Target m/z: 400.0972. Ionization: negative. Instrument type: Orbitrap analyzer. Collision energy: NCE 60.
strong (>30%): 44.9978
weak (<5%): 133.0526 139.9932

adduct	[M+HCOO]-
formula	C18H17N3O3S
groups	amide; aniline nitrogen; sulfonamide; benzene ring; pyridine
smiles	CNC(=O)c1ccc(S(=O)(=O)N(C)c2cccc3cccnc23)cc1
